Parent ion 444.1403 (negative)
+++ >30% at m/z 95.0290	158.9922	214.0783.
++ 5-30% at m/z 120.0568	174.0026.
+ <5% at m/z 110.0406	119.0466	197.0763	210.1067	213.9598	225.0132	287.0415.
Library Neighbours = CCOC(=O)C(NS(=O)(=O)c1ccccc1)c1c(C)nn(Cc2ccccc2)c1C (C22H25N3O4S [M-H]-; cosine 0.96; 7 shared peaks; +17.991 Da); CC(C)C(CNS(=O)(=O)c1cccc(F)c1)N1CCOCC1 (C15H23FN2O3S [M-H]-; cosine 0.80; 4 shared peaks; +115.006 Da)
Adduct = [M-H]-
Candidate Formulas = C22H24FN3O4S (+0.9 ppm), C12H28ClF3N5O5P (+1.6 ppm), C27H21F2NO3 (-3.1 ppm), C21H25ClN5O2P (+9.3 ppm); 224 CHNOPSFCl formulas within 10 ppm
Formula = C22H24FN3O4S
Precursor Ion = C22H23FN3O4S-
Groups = ester; sulfonamide; benzene ring; pyrazole; aryl fluoride
Smiles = CCOC(=O)C(NS(=O)(=O)c1ccc(F)cc1)c1c(C)nn(Cc2ccccc2)c1C
Instrument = Bruker timsTOF Pro 2
Collision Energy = 60 eV
Ccs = 216.1
